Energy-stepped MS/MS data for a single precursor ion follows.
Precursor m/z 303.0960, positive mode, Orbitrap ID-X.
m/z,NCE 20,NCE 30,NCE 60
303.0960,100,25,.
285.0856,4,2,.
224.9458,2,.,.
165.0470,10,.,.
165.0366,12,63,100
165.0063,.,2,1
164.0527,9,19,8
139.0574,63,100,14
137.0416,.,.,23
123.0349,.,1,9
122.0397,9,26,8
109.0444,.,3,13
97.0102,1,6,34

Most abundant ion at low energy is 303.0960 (C16H16FN2OS+); at high energy it is 165.0366 (C9H9OS+).
adduct: [M+H]+
fragments: 165.0366 C9H9OS+, 164.0527 C9H10NS+, 139.0574 C8H11S+, 137.0416 C8H9S+, 122.0397 C7H5FN+, 109.0444 C7H6F+, 97.0102 C5H5S+
formula: C16H15FN2OS
smiles: O=C(NN=Cc1cccc(F)c1)c1csc2c1CCCC2
